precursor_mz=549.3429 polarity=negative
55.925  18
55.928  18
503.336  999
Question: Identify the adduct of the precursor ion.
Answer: [M+HCOO]-
Question: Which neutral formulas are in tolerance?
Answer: C28H50F2O3S (-0.3 ppm), C24H41FN10O (-0.4 ppm), C30H48O6 (-0.8 ppm), C19H41F5N10 (+2.2 ppm), C26H44N6O4 (+4.5 ppm); 38 CHNOPSFCl formulas within 5 ppm
Question: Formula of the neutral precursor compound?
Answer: C30H48O6
Question: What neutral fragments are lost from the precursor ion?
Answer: CH2O2 (formic acid from the adduct) to 503.336
Question: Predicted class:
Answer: Prenol lipids / Triterpenoids
Question: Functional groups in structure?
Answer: carboxylic acid; alcohol
Question: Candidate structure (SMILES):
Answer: C1(O)C(O)CC2(C)C(C(O)CC3(C)C2CC=C2C4CC(C)(C)CCC4(C(=O)O)CCC23C)C1(C)CO
Question: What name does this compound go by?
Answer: Terminolic acid
Question: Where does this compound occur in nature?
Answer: Centella asiatica, Siphoneugena densiflora, Terminalia macroptera and 3 more
Question: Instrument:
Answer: Orbitrap ID-X
Question: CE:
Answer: NCE 15%
